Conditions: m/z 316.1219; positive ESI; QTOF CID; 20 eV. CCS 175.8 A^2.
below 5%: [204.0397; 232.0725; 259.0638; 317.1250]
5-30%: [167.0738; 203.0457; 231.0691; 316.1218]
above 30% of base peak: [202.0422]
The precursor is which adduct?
[M+H]+
Proposed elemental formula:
C17H18ClN3O
Canonical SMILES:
C(NC(c1cccc(Cl)c1)c1ccccn1)C(=O)NC1CC1
